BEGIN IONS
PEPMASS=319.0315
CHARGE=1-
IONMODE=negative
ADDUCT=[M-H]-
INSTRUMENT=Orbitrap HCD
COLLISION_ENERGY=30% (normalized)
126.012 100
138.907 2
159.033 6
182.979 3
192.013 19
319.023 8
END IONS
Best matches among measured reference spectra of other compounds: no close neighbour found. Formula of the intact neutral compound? C15H13ClN2O2S. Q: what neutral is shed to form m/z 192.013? C6H6ClN. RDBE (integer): 10. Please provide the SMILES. C(=S)(NCc1ccc2c(c1)OCO2)Nc1ccc(Cl)cc1.
